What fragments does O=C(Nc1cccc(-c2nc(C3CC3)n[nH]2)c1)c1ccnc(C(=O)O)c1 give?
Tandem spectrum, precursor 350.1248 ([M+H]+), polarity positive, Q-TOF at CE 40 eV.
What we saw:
306.135   100 (C17H16N5O+); 227.093   93 (C12H11N4O+); 224.082   27; 106.029   51 (C6H4NO+); 80.049   39 (C5H6N+); 79.042   21 (C5H5N+); 78.034   24 (C5H4N+)
